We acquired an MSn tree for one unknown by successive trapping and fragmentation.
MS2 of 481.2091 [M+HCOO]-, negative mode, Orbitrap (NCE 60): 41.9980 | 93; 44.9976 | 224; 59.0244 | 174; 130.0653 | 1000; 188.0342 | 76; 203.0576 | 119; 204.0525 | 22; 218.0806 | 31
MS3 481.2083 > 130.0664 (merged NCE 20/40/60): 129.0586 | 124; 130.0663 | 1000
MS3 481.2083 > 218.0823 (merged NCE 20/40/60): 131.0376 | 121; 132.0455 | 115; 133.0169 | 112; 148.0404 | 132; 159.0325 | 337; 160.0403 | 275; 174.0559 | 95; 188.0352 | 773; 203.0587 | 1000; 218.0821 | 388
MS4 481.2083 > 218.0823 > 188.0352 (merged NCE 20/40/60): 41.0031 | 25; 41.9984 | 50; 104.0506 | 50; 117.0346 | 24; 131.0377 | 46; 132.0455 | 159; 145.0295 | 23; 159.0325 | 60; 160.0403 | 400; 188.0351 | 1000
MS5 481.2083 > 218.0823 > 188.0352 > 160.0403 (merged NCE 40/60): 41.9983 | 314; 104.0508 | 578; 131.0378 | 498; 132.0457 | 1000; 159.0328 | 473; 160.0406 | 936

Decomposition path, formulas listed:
C25H29N4O6- -(C16H21N3O6)-> C9H8N-
C25H29N4O6- -(C13H17N3O3)-> C12H12NO3- -(C2H6)-> C10H6NO3- -(CO)-> C9H6NO2-
Formula: C24H28N4O4
Smiles: COc1ccc(N2CC(NC(=O)NCCn3c(C)cc4ccccc43)CC2=O)cc1OC
